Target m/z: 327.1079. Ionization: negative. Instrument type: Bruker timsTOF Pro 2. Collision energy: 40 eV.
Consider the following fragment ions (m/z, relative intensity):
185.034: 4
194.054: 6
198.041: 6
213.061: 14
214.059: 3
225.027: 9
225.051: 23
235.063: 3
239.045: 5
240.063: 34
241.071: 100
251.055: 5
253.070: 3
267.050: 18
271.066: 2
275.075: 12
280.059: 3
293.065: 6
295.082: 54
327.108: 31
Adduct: [M-H]-. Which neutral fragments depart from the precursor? CH4O (methanol) to 295.082; C3H6O2 (C3H6O2 (methyl acetate or propionic acid)) to 253.070. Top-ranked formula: C14H15F3N4O2. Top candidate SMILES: COC(C)C(=O)Nc1cc(-c2n[nH]c(C)n2)cc(C(F)(F)F)c1.
